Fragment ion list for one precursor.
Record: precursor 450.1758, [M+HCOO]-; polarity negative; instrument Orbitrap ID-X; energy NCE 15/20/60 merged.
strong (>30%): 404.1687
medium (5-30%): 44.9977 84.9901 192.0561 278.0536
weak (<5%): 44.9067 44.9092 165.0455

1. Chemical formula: C20H22F3N5O
2. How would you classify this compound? Organoheterocyclic compounds > Azoles > Imidazoles
3. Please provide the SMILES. CN1CCC(CNc2ccc3ncc(-c4cccc(OC(F)(F)F)c4)n3n2)CC1
